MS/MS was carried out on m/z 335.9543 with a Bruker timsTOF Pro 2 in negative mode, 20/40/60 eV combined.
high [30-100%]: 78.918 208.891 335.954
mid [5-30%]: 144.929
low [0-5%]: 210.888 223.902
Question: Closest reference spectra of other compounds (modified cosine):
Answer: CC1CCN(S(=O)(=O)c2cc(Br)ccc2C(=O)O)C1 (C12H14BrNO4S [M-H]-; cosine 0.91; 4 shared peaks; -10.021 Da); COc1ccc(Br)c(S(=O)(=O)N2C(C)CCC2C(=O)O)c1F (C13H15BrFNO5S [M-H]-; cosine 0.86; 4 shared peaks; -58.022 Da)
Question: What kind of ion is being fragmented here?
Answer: [M-H]-
Question: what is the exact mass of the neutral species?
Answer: 336.9620
Question: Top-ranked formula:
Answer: C10H12BrNO5S
Question: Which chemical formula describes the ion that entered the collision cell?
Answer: C10H11BrNO5S-
Question: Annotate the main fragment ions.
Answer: 208.891 C4H2BrO3S-; 144.929 C4H2BrO-; 78.918 Br-
Question: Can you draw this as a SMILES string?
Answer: C1CCN(S(=O)(=O)c2ccc(Br)o2)C1(C)C(=O)O
